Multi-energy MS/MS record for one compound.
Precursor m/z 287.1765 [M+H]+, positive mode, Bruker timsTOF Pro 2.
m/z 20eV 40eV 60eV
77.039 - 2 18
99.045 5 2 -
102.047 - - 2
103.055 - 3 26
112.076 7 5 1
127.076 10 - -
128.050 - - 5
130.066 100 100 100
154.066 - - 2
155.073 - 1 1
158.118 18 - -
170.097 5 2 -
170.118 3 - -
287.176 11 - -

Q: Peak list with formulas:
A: 158.118 C8H16NO2+; 130.066 C9H8N+; 127.076 C7H11O2+; 77.039 C6H5+
Q: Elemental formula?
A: C17H22N2O2
Q: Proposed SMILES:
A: CCOC1CC(C(=O)N(C)Cc2cccc3[nH]ccc23)C1
